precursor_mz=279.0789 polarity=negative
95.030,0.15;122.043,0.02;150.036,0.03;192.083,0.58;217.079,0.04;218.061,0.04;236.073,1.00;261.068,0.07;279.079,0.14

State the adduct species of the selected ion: [M-H]-
Mass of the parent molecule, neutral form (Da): 280.0859
Candidate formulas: C13H13FN2O4 (+0.9 ppm), C16H12F4 (-4.8 ppm), C16H12N2O3 (+4.9 ppm); 36 CHNOPSFCl formulas within 10 ppm
Which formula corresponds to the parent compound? C13H13FN2O4
Peak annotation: 261.068 C13H10FN2O3-; 236.073 C12H11FNO3-; 218.061 C12H9FNO2-; 217.079 C12H10FN2O-; 192.083 C11H11FNO-; 95.030 C6H4F-
Top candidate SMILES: NC(=O)C(NC(=O)C1CC1C(=O)O)c1ccc(F)cc1
Instrument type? Bruker timsTOF Pro 2
Collision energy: stepped 20/40/60 eV
Collision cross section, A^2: 160.9
